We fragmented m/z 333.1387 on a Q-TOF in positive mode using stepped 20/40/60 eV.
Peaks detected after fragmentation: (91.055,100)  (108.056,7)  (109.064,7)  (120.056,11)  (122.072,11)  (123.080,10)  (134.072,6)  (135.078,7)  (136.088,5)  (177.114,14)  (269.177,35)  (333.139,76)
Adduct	[M+H]+
Formula	C16H20N4O2S
Groups	aniline nitrogen, sulfonamide, benzene ring, piperazine
Smiles	CC1CN(S(=O)(=O)Cc2ccccc2)CCN1c1cnccn1
